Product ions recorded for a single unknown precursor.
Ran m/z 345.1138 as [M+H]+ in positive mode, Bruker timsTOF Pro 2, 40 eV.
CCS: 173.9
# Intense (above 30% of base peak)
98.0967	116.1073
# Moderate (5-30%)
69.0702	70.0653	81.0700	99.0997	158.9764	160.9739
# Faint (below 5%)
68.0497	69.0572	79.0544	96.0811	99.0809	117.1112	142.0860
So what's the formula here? C16H22Cl2N2O2. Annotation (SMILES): CC(O)C1CCN(C(=O)NCCCc2ccc(Cl)cc2Cl)C1.
